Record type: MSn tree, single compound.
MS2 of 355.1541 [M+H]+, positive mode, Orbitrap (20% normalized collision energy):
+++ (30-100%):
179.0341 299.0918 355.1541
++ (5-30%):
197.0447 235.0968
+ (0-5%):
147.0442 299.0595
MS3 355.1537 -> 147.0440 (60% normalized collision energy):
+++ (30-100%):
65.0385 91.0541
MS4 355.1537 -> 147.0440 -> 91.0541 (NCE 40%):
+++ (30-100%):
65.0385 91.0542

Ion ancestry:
C21H23O5+ -(C12H16O3)-> C9H7O2+ -(C2O2)-> C7H7+
{"formula": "C21H22O5", "class": "Flavonoids / Flavans", "np_class": "Shikimates and Phenylpropanoids / Flavonoids", "smiles": "COc1cc(O)c(CC=C(C)C)c2c1C(=O)CC(c1ccc(O)cc1)O2", "name": "Isoxanthohumol(Sophora)", "main_family": "Cannabaceae"}
